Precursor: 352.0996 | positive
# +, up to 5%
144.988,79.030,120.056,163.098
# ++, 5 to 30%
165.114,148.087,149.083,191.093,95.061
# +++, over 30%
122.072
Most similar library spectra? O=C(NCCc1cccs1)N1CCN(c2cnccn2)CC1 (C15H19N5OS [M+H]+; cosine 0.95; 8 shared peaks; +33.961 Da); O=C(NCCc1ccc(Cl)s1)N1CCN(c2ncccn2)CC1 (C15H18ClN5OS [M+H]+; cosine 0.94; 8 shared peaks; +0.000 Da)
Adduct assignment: [M+H]+
Chemical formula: C15H18ClN5OS
SMILES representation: O=C(NCCc1ccc(Cl)s1)N1CCN(c2cnccn2)CC1
Which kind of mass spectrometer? Bruker timsTOF Pro 2
Which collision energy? 40 eV
CCS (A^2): 170.9
